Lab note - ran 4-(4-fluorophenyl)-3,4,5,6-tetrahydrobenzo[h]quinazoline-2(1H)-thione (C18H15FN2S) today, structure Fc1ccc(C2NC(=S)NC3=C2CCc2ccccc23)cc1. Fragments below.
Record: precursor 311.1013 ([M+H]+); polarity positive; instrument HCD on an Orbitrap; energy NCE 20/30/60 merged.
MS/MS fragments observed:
Strong (>30%): m/z 109.0450 [C7H6F+], 252.1180 [C17H15FN+], 311.1012 [C18H16FN2S+]
Medium (5-30%): m/z 129.0702 [C10H9+], 143.0734 [C10H9N+], 215.0864 [C17H11+], 220.0693 [C16H9F+], 223.0916 [C16H12F+], 232.1129 [C17H14N+], 233.0768 [C17H10F+], 269.0793, 277.1137
Weak (<5%): m/z 203.0861 [C16H11+], 235.0921 [C17H12F+], 251.0864
